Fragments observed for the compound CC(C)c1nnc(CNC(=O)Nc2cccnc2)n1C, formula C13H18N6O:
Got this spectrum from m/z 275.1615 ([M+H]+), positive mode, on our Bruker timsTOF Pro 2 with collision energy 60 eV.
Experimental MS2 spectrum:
66.0333 43
78.0338 183 (C5H4N+)
84.0547 58 (C3H6N3+)
84.0807 135
93.0441 81 (C5H5N2+)
94.0282 92
94.0644 67
95.0601 43 (C5H7N2+)
108.0790 32
110.0718 234 (C5H8N3+)
111.0793 227
121.0398 999 (C6H5N2O+)
126.1027 220 (C6H12N3+)
138.1030 86 (C7H12N3+)
Collision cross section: 169.4
